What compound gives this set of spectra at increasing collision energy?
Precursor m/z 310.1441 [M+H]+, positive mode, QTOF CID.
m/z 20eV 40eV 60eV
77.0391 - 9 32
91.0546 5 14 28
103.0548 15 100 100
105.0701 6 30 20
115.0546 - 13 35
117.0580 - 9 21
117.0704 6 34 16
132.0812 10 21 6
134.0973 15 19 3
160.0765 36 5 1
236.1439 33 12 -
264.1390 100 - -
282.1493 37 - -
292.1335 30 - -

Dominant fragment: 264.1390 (C18H18NO+) at low energy, 103.0548 (C8H7+) at high energy.
Top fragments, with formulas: 292.1335 C19H18NO2+; 282.1493 C18H20NO2+; 264.1390 C18H18NO+; 236.1439 C17H18N+; 160.0765 C10H10NO+; 134.0973 C9H12N+; 132.0812 C9H10N+; 117.0704 C9H9+
What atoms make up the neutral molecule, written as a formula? C19H19NO3
What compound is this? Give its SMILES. CC(CNC(=O)C1Cc2ccccc21)(C(=O)O)c1ccccc1
